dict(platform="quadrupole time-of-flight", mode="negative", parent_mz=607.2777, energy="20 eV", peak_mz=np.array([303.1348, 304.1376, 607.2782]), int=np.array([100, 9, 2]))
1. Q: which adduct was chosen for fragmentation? [2M-H]-
2. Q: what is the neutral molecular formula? C16H20N2O4
3. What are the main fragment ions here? 303.1348 C16H19N2O4-
